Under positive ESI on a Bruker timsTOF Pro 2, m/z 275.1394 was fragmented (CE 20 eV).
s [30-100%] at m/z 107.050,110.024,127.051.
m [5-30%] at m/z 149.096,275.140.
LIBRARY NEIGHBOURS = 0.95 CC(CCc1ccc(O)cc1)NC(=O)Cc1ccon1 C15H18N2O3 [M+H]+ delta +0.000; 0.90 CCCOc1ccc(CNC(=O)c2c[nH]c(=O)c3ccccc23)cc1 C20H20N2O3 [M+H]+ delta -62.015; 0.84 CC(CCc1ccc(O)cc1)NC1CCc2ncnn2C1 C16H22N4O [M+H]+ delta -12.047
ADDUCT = [M+H]+
CANDIDATE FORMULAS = C15H18N2O3 (+1.4 ppm), C11H22F3O2P (+4.3 ppm), C10H19ClN6O (+4.5 ppm), C13H23O4P (-4.6 ppm), C14H23ClO3 (-5.3 ppm); 18 CHNOPSFCl formulas within 10 ppm
FORMULA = C15H18N2O3
DIAGNOSTIC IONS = 107.050 = hydroxybenzyl
SMILES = Cc1ocnc1C(=O)NC(C)CCc1ccc(O)cc1
